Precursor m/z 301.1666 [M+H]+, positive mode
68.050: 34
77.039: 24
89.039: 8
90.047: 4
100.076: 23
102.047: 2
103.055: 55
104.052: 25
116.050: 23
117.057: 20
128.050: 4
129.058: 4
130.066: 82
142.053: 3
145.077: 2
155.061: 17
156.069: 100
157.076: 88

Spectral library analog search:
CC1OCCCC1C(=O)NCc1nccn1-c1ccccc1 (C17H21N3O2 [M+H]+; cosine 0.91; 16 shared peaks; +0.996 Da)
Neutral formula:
C16H20N4O2
Compound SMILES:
COC1CC(C(N)=O)N(Cc2nccn2-c2ccccc2)C1
Instrument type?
Bruker timsTOF Pro 2
Collision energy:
60 eV
Collision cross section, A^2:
167.5
